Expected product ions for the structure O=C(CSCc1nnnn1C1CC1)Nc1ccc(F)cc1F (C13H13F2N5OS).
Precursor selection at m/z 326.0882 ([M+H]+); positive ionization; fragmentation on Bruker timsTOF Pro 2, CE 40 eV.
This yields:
strong (>30%): 142.047 [C7H6F2N+]
medium (5-30%): 130.047 [C6H6F2N+] 86.007
weak (<5%): 216.030 140.030 [C7H4F2N+] 113.018 112.022 95.030 88.023 [C3H6NS+]
